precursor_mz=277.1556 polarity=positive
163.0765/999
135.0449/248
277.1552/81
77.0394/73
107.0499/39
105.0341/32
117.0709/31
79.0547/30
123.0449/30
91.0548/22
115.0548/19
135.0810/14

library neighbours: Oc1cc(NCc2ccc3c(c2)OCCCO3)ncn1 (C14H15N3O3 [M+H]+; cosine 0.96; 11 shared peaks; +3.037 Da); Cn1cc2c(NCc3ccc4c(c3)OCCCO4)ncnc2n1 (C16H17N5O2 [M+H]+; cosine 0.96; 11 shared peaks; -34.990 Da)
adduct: [M+H]+
formula: C15H20N2O3
fragments: 163.0765 C10H11O2+; 135.0449 C8H7O2+; 77.0394 C6H5+
diagnostic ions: 91.0548 = benzyl/tropylium, 77.0394 = phenyl
smiles: O=C1NCCCC1NCc1cccc2c1OCCCO2
instrument: Bruker timsTOF Pro 2
collision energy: stepped 20/40/60 eV
ccs: 163.6
